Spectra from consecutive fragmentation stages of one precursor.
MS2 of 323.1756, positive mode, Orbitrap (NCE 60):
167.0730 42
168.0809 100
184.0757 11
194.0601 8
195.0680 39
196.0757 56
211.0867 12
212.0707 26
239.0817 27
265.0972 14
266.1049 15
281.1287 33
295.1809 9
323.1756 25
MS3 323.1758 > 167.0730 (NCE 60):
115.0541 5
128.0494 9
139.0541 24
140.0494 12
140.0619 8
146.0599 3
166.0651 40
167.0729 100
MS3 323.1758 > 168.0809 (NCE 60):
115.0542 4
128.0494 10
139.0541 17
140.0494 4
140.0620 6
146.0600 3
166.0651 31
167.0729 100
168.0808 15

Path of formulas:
C20H23N2O2+ -(C8H14NO2)-> C12H9N+
C20H23N2O2+ -(C8H13NO2)-> C12H10N+
{"adduct": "[M+H]+", "formula": "C20H22N2O2", "smiles": "c1(C(=O)NCCCCCC)cc(-c2ccco2)nc2ccccc12"}
